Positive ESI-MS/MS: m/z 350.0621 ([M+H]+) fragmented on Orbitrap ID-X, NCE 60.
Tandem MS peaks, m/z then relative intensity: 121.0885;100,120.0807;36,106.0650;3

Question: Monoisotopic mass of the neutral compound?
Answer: 349.0555
Question: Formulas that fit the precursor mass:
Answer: C12H19ClF3NOS2 (-0.1 ppm), C16H8FN7S (+0.7 ppm), C15H15N3O3S2 (-1.9 ppm), C10H18F2NO6PS (-3.5 ppm); 54 CHNOPSFCl formulas within 5 ppm
Question: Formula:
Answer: C15H15N3O3S2
Question: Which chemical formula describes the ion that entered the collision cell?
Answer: C15H16N3O3S2+
Question: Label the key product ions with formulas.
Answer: 121.0885 C8H11N+, 120.0807 C8H10N+
Question: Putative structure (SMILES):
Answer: o1nc(C)nc1-c1sccc1S(=O)(=O)N(C)c1cccc(C)c1
